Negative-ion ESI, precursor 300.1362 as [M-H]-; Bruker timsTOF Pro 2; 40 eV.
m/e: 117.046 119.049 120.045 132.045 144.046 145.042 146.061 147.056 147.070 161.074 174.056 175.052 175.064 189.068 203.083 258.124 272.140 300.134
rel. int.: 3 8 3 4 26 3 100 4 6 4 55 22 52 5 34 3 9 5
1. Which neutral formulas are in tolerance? C16H19N3O3 (+2.8 ppm), C12H23F3NO2P (+5.4 ppm), C11H25FNO5P (-6.5 ppm); 29 CHNOPSFCl formulas within 10 ppm
2. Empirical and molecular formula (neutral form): C16H19N3O3
3. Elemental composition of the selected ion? C16H18N3O3-
4. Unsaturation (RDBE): 9
5. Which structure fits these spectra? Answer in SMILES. Cc1nc(CNC(C)c2ccc3c(c2)NC(=O)CO3)oc1C
6. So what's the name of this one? 6-(1-{[(4,5-dimethyl-1,3-oxazol-2-yl)methyl]amino}ethyl)-3,4-dihydro-2H-1,4-benzoxazin-3-one
